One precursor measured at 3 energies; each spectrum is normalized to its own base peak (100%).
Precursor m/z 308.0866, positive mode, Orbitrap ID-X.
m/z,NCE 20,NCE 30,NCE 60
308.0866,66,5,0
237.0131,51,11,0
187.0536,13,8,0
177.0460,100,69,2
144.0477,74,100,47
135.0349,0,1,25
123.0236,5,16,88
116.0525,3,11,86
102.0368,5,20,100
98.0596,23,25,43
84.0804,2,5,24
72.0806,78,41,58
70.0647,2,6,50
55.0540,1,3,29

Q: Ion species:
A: [M+H]+
Q: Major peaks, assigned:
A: 237.0131 C10H6FN2O2S+; 144.0477 C6H10NOS+; 135.0349 C7H4FN2+; 116.0525 C5H10NS+; 102.0368 C4H8NS+; 98.0596 C5H8NO+; 84.0804 C5H10N+; 72.0806 C4H10N+
Q: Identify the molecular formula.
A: C14H14FN3O2S
Q: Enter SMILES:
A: O=C(CSc1nnc(-c2ccccc2F)o1)N1CCCC1
